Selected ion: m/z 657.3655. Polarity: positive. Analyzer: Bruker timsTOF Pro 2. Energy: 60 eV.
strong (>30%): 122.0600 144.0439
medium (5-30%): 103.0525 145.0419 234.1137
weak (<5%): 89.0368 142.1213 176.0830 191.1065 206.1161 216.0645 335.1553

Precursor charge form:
[2M+H]+
Formula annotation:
C19H24N2O3
What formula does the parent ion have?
C38H49N4O6+
Peak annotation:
234.1137 C13H16NO3+; 191.1065 C12H15O2+; 144.0439 C9H6NO+; 122.0600 C7H8NO+; 103.0525 C8H7+
Molecular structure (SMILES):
COc1cc2c(cc1OC)CCN(C(=O)c1ccc(C)n1C)CC2
